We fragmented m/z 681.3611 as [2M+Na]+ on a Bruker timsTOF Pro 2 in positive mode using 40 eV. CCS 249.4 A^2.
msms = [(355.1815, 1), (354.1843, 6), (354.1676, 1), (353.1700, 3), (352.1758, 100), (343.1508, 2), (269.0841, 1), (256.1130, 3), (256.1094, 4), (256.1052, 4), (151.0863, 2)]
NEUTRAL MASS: 329.1852
FORMULA: C17H23N5O2
SMILES: Cc1cc(C)n(CCC(=O)N2CCCC2c2noc(C3CC3)n2)n1
